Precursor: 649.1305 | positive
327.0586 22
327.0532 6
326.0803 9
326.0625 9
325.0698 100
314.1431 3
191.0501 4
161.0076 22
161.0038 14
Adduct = [2M+H]+
Formula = C14H16N2O3S2
Smiles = NS(=O)(=O)CC1CCN(C(=O)c2cc3ccccc3s2)C1
Instrument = Bruker timsTOF Pro 2
Collision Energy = 40 eV
Ccs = 236.3
